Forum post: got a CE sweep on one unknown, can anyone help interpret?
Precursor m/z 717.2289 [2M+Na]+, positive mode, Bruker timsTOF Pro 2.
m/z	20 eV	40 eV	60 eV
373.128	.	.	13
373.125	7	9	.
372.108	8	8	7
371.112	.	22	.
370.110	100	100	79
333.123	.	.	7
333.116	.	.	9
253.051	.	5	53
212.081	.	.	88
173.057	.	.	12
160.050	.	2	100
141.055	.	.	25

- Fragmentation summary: 253.051 C10H14NaO4S+, 173.057 C9H10NaO2+, 160.050 C8H9NaO2+
- Which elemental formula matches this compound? C18H21NO4S
- Can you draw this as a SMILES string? CCOc1ccc(OCC)c(S(=O)(=O)N2CCc3ccccc32)c1
